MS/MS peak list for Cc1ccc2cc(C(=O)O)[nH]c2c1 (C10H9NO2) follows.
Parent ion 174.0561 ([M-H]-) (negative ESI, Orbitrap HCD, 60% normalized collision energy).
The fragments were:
+++ [> 30 %]: [129.0579 [C9H7N-]	130.0657 [C9H8N-]]
++ [5–30 %]: [114.0345 [C8H4N-]	115.0423 [C8H5N-]]
+ [≤ 5 %]: [161.0476 [C9H7NO2-]]
